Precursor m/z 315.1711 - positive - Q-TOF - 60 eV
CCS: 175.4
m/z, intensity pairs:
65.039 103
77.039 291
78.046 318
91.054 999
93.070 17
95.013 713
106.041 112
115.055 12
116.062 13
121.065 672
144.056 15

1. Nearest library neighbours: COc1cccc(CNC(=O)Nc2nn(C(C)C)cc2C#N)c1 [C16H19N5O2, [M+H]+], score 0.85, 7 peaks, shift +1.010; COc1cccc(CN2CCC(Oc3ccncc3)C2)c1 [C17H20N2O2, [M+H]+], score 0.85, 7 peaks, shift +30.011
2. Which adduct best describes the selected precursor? [M+H]+
3. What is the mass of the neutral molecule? 314.1630
4. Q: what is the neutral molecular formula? C18H22N2O3
5. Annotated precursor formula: C18H23N2O3+
6. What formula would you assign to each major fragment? 121.065 C8H9O+, 106.041 C7H6O+, 95.013 C5H3O2+, 91.054 C7H7+, 78.046 C6H6+, 77.039 C6H5+, 65.039 C5H5+
7. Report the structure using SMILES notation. COc1cccc(CNC2CCN(C(=O)c3ccoc3)CC2)c1
